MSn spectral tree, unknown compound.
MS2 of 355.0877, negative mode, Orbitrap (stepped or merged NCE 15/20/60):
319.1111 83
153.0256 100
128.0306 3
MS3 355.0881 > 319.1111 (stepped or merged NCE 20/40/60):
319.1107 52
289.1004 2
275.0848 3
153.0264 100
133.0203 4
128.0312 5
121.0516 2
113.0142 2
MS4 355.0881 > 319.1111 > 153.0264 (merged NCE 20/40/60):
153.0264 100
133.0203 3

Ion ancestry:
C14H14ClF2N6O- -(ClH)-> C14H13F2N6O-
Which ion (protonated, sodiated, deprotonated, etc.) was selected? [M+Cl]-
Molecular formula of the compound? C14H14F2N6O
What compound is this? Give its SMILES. Cn1ncc2c(NCCO)nc(Nc3ccc(F)c(F)c3)nc21
